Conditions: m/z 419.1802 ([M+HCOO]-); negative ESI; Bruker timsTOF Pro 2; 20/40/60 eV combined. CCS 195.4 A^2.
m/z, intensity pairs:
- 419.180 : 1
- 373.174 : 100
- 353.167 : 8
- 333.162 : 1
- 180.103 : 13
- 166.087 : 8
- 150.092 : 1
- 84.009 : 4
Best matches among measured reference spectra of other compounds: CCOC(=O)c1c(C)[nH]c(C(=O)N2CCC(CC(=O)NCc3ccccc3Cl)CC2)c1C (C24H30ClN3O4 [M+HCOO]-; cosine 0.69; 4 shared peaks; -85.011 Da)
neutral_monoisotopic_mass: 374.1817
Formulas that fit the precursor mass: C18H25F3N2O3 (+0.7 ppm), C15H27ClN6O3 (-3.5 ppm), C26H24F2 (-7.0 ppm); 73 CHNOPSFCl formulas within 10 ppm
What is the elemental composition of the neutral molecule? C18H25F3N2O3
What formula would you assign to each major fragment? 373.174 C18H24F3N2O3-; 353.167 C18H23F2N2O3-; 180.103 C10H14NO2-; 166.087 C9H12NO2-; 84.009 C3H2NO2-
From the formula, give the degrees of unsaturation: 6
Can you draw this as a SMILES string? C1CCCCC12CC(=O)N(CC(=O)NC1CCCC(C(F)(F)F)C1)C2=O
